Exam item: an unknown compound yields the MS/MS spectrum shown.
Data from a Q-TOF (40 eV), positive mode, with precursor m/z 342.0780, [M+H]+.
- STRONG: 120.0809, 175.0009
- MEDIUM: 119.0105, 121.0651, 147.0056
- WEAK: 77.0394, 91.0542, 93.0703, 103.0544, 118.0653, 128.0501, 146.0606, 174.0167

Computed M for [M+H]+: 342.0780 - 1.0073 = 341.0707
Of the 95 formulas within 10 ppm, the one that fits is C16H14F3NO2S (+2.9 ppm, RDBE 9).
Candidate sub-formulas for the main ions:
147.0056 C6H2F3O+, loss of C10H13NOS
120.0809 C8H10N+, loss of C8H5F3O2S
119.0105 C5H2F3+, loss of C11H13NO2S
103.0544 C8H7+, loss of C8H8F3NO2S
93.0703 C7H9+, loss of C9H6F3NO2S
Possible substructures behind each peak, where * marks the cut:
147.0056 *c1cc(F)c(F)c(O)c1F
120.0809 *CCc1ccc(N*)cc1
103.0544 *CCc1ccc(*)cc1
93.0703 *Cc1ccc(*)cc1
Candidate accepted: CSCCc1ccc(NC(=O)c2cc(F)c(F)c(O)c2F)cc1, C16H14F3NO2S.
